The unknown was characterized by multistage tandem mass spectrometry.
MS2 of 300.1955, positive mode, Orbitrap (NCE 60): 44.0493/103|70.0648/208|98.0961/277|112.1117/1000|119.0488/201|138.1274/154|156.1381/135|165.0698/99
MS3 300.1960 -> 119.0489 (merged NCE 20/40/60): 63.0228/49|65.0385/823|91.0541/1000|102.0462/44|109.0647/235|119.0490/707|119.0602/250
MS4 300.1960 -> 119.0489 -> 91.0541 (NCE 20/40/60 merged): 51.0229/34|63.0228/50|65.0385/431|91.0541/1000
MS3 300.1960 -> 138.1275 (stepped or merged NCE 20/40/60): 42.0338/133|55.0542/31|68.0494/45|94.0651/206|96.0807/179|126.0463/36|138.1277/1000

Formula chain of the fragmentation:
C19H26NO2+ -(C10H10O2)-> C9H16N+
ADDUCT: [M+H]+
FORMULA: C19H25NO2
SMILES: CC1CCN(CC(O)COc2ccc3ccccc3c2)CC1
